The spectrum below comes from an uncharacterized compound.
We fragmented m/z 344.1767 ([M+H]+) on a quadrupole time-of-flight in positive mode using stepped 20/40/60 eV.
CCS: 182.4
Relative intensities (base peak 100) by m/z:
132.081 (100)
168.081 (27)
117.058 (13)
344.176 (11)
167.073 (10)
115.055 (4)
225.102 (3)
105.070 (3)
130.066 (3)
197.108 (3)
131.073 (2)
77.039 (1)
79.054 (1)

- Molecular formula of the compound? C22H21N3O
- Structure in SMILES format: O=C(CN1CCc2ccccc21)NC(c1ccccc1)c1ccccn1
